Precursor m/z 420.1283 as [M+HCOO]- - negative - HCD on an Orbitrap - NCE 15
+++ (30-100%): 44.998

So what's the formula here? C18H16F3N5O. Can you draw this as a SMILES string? O=C(c1ccc(C(F)(F)F)cc1)N1CCN(c2nnc3ccccn23)CC1. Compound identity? 1-{[1,2,4]TRIAZOLO[4,3-A]PYRIDIN-3-YL}-4-[4-(TRIFLUOROMETHYL)BENZOYL]PIPERAZINE.
